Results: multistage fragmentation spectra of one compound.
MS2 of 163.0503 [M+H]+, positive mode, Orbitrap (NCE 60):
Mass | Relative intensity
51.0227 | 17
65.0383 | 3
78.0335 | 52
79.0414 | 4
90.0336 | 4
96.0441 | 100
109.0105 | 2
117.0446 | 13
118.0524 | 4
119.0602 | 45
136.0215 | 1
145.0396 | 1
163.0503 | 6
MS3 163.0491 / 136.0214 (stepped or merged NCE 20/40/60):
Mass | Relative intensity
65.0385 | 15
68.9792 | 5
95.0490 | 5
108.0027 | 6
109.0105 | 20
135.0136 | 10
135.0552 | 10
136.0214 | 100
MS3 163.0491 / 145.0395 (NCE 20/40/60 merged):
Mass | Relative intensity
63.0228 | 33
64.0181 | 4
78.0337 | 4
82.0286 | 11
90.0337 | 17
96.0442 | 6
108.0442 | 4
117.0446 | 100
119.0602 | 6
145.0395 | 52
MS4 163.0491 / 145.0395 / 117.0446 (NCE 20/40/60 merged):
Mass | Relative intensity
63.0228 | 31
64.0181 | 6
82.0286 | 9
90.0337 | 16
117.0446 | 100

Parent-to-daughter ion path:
C8H7N2O2+, minus H2O gives C8H5N2O+, minus CO gives C7H5N2+
Formula: C8H6N2O2
2D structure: O=C(O)c1cccc2nccn12
